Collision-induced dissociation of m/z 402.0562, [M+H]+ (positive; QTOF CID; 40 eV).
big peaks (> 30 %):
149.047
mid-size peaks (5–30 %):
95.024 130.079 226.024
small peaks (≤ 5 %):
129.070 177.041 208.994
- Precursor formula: C17H17BrN5O2+
- List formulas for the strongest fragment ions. 226.024 C10H13BrN+, 149.047 C6H5N4O+, 130.079 C10H10+
- Molecular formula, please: C17H16BrN5O2
- Propose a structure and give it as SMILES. O=C(Cn1ncn2nccc2c1=O)N1CCCC1c1ccccc1Br
